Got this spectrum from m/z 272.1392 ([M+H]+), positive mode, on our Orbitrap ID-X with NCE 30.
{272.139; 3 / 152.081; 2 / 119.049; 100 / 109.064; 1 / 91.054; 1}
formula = C15H17N3O2
fragments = 119.049 C8H7O+
smiles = Cc1ccc(C(=O)N2CCC(c3cc(O)[nH]n3)C2)cc1
